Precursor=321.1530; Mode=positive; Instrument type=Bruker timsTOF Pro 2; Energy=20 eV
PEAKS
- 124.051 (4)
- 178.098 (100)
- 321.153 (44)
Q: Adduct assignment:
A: [M+H]+
Q: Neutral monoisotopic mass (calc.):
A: 320.1449
Q: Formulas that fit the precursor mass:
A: C8H20ClF3N8 (+1.8 ppm), C16H18F2N4O (+2.7 ppm), C17H27Cl2F (-5.2 ppm), C13H22F2N4OS (-7.9 ppm); 34 CHNOPSFCl formulas within 10 ppm
Q: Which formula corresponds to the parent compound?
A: C16H18F2N4O
Q: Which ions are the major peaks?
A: 178.098 C9H12N3O+; 124.051 C5H6N3O+
Q: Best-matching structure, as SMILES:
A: c1c[nH]c(=O)c(N2CCCC(NCc3cc(F)ccc3F)C2)n1
Q: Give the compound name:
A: 3-(3-{[(2,5-difluorophenyl)methyl]amino}piperidin-1-yl)-1,2-dihydropyrazin-2-one
